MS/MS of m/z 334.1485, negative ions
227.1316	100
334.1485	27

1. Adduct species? [M-H]-
2. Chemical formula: C18H25NO3S
3. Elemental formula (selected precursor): C18H24NO3S-
4. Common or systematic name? N-{3-[(2-methoxyethanesulfinyl)methyl]phenyl}bicyclo[2.2.1]heptane-2-carboxamide
5. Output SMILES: COCCS(=O)Cc1cccc(NC(=O)C2CC3CCC2C3)c1
6. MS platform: Bruker timsTOF Pro 2
7. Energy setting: 20 eV
8. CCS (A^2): 182.9
